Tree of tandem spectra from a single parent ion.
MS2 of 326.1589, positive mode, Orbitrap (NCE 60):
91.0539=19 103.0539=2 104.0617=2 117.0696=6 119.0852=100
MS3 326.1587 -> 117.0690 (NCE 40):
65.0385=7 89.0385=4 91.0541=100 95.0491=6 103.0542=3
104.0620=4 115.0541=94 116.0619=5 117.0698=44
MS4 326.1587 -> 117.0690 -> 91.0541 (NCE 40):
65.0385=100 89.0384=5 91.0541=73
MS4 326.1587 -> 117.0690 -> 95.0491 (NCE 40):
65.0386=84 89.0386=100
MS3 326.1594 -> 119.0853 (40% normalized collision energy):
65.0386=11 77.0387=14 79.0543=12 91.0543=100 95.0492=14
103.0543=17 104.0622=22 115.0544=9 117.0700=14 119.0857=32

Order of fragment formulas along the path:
C15H19F3N5+ -(C6H10F3N5)-> C9H9+ -(C2H2)-> C7H7+
C15H19F3N5+ -(C6H8F3N5)-> C9H11+
Question: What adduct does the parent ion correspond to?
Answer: [M+H]+
Question: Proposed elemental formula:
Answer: C15H18F3N5
Question: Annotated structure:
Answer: Cc1cccc(C)c1Cn1nnc(C2(C(F)(F)F)CCCN2)n1
